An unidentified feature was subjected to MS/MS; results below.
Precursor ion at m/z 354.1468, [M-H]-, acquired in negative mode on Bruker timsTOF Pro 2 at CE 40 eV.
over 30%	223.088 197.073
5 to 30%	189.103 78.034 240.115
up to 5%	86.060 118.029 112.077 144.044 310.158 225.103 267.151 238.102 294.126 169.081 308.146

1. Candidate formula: C19H21N3O4
2. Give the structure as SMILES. CC(NC(=O)C(C)(C)C(=O)O)c1ccc(NC(=O)c2ccncc2)cc1
3. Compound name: 2,2-dimethyl-2-({1-[4-(pyridine-4-amido)phenyl]ethyl}carbamoyl)acetic acid
